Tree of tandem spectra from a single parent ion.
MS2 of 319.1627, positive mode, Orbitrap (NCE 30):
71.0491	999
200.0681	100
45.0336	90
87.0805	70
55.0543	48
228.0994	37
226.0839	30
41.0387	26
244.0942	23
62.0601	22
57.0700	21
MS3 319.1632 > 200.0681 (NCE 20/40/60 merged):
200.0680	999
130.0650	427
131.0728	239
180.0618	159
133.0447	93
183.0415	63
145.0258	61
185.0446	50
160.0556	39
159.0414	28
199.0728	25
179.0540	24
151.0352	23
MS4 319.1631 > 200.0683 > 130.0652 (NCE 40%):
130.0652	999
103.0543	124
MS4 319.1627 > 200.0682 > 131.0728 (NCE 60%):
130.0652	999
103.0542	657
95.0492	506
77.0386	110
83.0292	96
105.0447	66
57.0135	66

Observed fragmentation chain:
C15H22F3N2O2+ -(C5H13NO2)-> C10H9F3N+
{"adduct": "[M+H]+", "formula": "C15H21F3N2O2", "class": "Benzenoids > Benzene and substituted derivatives > Trifluoromethylbenzenes", "smiles": "NCCON=C(CCCCOC)c1ccc(C(F)(F)F)cc1", "name": "fluvoxamine"}
